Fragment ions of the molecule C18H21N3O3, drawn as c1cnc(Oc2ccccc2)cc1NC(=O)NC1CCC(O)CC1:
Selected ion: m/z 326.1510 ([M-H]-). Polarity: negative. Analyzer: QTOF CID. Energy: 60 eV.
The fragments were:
(65.9992, 49) "C3NO-"
(66.0354, 29) "C4H4N-"
(92.0134, 21) "C5H2NO-"
(92.0516, 294) "C6H6N-"
(93.0351, 1000) "C6H5O-"
(109.0410, 22) "C5H5N2O-"
(116.0510, 242)
(118.0673, 85)
(141.0457, 52)
(142.0661, 188) "C10H8N-"
(143.0611, 302)
(144.0462, 941)
CCS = 191.7
